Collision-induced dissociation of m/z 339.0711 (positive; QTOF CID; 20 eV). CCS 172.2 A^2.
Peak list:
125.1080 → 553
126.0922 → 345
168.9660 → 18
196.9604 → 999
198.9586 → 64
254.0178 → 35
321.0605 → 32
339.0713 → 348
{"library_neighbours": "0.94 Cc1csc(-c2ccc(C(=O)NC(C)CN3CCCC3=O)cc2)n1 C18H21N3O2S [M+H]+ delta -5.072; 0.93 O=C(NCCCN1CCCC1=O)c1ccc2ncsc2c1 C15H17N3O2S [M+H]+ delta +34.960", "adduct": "[M+H]+", "neutral_mass": "338.0630", "formula": "C15H19BrN2O2", "fragments": "196.9604 C8H6BrO+, 126.0922 C7H12NO+, 125.1080 C7H13N2+", "rdbe": "7", "groups": "amide; lactam; benzene ring; aryl bromide", "smiles": "C1CCC(=O)N1CC(C)NC(=O)c1cccc(Br)c1C"}
